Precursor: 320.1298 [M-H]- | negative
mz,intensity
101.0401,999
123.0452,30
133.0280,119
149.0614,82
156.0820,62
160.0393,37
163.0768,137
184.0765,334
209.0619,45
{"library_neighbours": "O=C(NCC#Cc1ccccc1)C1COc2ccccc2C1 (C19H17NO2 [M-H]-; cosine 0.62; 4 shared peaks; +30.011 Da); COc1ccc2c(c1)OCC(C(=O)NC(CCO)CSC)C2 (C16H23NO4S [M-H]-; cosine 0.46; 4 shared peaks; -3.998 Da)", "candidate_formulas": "C12H21ClFN5O2 (+0.9 ppm), C17H20FNO4 (-1.7 ppm), C20H19NO3 (+1.8 ppm), C10H20ClF4N5 (+8.5 ppm); 38 CHNOPSFCl formulas within 10 ppm", "formula": "C20H19NO3", "groups": "amide; methoxy; benzene ring; alkyne", "smiles": "COc1ccc2c(c1)OCC(C(=O)NCC#Cc1ccccc1)C2", "instrument": "Bruker timsTOF Pro 2", "collision_energy": "stepped 20/40/60 eV", "ccs": "193.1"}
